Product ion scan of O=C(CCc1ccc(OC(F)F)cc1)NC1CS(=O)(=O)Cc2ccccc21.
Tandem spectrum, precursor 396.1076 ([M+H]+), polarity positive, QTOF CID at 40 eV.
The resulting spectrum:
intense: 117.071 / 157.047 [C8H7F2O+]
moderate: 107.050 [C7H7O+] / 115.055 / 131.050 / 148.077 / 171.062 [C9H9F2O+] / 176.082 [C11H12O2+] / 196.078
faint: 121.065 / 181.032 [C9H9O2S+] / 216.084
